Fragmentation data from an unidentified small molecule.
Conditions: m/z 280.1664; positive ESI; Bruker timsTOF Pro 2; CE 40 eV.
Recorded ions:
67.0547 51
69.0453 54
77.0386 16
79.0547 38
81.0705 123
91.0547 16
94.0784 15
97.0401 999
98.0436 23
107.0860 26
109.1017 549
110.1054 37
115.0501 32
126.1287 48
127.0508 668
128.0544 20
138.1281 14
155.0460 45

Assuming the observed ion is [M+H]+, M is 280.1664 - 1.0073 = 279.1591 Da.
My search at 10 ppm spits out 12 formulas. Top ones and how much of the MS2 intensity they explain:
C14H21N3O3 +3.0 ppm, 96%
C12H23F2N3S +3.8 ppm, 36%
C8H22N7O2P +6.7 ppm, 93%
C9H19F2N7O -10.0 ppm, 69%
m/z 138.1281 -> C9H16N+ (from C14H21N3O3); no match within C8H22N7O2P.
The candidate C14H21N3O3 wins on explained fragment intensity; error +3.0 ppm, RDBE 6.
Key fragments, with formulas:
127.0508 C5H7N2O2+, loss of C9H15NO
109.1017 C8H13+, loss of C6H9N3O3
97.0401 C4H5N2O+, loss of C10H17NO2
81.0705 C6H9+, loss of C8H13N3O3
69.0453 C3H5N2+, loss of C11H17NO3
Fragment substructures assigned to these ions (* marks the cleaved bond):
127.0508 *COCc1nc(C)no1
109.1017 *C1CC12CCCCC2
97.0401 *Cc1nc(C)no1
81.0705 *C1(*)CCCCC1
Output: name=2-[(3-methyl-1,2,4-oxadiazol-5-yl)methoxy]-N-{spiro[2.5]octan-1-yl}acetamide; formula=C14H21N3O3; smiles=Cc1noc(COCC(=O)NC2CC23CCCCC3)n1
